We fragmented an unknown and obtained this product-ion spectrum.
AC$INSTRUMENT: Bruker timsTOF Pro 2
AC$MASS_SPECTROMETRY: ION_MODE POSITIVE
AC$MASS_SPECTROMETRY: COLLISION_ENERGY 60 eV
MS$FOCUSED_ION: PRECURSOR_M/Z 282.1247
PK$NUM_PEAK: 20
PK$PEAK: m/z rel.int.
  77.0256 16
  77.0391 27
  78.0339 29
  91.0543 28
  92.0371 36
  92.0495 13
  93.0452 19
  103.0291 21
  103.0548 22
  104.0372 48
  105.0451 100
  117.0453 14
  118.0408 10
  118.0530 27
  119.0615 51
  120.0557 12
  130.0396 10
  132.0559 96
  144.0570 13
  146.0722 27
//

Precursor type [M+H]+; M(neutral) = 282.1247 - 1.0073 = 281.1174 Da.
Candidates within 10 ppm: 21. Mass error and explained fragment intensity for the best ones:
C13H16FN3O3 -0.5 ppm, 100%
C9H15N9S +1.1 ppm, 100%
C16H15N3O2 +3.5 ppm, 100%
C11H16ClN7 +6.6 ppm, 100%
C11H13F2N7 -9.3 ppm, 100%
In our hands C16H15N3O2 and C9H15N9S covered the product ions equally; we went with C16H15N3O2 (+3.5 ppm, RDBE 11).
Candidate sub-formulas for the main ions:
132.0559 C7H6N3+, loss of C9H10O2
119.0615 C7H7N2+, loss of C9H9NO2
105.0451 C6H5N2+, loss of C10H11NO2
104.0372 C6H4N2+, loss of C10H12NO2
92.0371 C5H4N2+, loss of C11H12NO2
Structural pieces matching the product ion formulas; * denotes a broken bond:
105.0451 *c1ccc(C#N)nc1
104.0372 *c1ccc(C#N)nc1
Formula C16H15N3O2 - structure N#Cc1ccc(N2CCOC(c3cccc(O)c3)C2)cn1.
